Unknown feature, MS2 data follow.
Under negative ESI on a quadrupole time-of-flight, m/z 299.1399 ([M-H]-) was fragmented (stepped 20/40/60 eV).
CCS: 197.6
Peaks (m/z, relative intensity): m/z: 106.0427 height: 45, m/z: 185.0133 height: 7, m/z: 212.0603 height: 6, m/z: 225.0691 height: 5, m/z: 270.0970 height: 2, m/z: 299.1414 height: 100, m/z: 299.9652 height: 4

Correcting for [M-H]-, the parent compound comes out at 299.1399 + 1.0073 = 300.1472 Da.
32 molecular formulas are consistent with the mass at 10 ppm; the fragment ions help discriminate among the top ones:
C17H20N2O3 -0.7 ppm, 91%
C12H21ClN6O +2.1 ppm, 91%
C13H16N8O +8.2 ppm, 84%
Rather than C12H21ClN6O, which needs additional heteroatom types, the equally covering C17H20N2O3 is selected (-0.7 ppm, RDBE 9).
Proposed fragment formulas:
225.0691 C13H9N2O2-, loss of C4H10O
212.0603 C12H8N2O2-, loss of C5H11O
106.0427 C7H6O-, loss of C10H13N2O2
Hit: 3-ethoxy-N-(1-ethyl-6-oxo-1,6-dihydropyridin-3-yl)-4-methylbenzamide, C17H20N2O3, CCOc1cc(C(=O)Nc2ccc(=O)n(CC)c2)ccc1C
